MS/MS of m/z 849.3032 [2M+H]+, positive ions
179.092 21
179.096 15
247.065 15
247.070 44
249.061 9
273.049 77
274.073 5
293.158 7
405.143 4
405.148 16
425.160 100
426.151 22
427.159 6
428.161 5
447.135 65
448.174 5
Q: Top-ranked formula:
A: C21H21FN6OS
Q: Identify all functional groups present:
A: amide; benzene ring; piperidine; thiophene; pyrazole; aryl fluoride
Q: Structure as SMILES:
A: Cc1nn(Cc2ccc(F)cc2)c2sc(C(=O)N3CCCCC3c3nc[nH]n3)cc12
Q: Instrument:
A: Bruker timsTOF Pro 2
Q: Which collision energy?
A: 40 eV
Q: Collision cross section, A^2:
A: 277.1
